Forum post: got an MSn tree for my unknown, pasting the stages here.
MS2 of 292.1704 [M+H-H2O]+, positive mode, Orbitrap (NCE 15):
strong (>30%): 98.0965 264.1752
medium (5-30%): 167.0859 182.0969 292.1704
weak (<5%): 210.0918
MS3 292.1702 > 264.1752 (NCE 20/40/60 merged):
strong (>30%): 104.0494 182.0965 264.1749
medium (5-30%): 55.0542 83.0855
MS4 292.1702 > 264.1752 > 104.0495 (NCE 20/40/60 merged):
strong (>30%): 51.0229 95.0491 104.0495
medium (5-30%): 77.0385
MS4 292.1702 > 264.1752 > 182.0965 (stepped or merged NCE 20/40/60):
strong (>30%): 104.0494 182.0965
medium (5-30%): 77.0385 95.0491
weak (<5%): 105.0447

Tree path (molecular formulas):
C20H22NO+ -(CO)-> C19H22N+ -(C12H16)-> C7H6N+
C20H22NO+ -(CO)-> C19H22N+ -(C6H10)-> C13H12N+
1. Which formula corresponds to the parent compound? C20H23NO2
2. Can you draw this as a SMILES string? O=C(NC1CCCCC1)C(O)(c1ccccc1)c1ccccc1
3. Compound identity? Benzenamine, N-cyclohexyl-alpha-hydroxy-alpha-phenyl-
